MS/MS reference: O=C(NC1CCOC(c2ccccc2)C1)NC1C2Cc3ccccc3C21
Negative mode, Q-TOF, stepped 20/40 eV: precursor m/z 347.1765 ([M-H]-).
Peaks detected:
30-100%:
144.0804 [C10H10N-], 347.1760 [C22H23N2O2-], 219.1136 [C12H15N2O2-]
5-30%:
219.1178, 189.1017 [C11H13N2O-], 115.0549 [C9H7-]
CCS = 181.8
